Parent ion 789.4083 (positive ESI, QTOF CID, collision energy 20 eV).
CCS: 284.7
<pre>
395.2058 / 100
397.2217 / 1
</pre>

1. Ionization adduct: [2M+H]+
2. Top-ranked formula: C22H26N4O3
